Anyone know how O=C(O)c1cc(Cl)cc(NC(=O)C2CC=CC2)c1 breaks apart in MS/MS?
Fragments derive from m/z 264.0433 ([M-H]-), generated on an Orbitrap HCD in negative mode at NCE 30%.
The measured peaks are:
#ProductMz | Abund | annotation
126.011 | 22 | C6H5ClN-
184.076 | 71 | C12H10NO-
220.053 | 100 | C12H11ClNO-
264.043 | 17 | C13H11ClNO3-
